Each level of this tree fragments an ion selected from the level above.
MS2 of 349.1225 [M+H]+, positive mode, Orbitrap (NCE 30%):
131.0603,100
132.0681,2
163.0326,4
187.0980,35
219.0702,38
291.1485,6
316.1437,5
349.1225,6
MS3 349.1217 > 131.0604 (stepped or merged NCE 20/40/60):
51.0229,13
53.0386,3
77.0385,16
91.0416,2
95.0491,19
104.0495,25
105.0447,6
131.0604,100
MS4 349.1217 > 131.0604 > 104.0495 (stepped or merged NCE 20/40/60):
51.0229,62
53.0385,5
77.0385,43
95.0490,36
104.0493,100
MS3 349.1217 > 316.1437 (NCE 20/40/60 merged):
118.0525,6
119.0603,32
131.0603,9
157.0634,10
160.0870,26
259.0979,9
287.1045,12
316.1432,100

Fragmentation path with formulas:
C18H17N6S+ -(C10H10N4S)-> C8H7N2+ -(CHN)-> C7H6N+
C18H17N6S+ -(HS)-> C18H16N6+
{"formula": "C18H16N6S", "smiles": "CCn1c2ccccc2n2c(SCc3nc4ccccc4[nH]3)nnc12"}
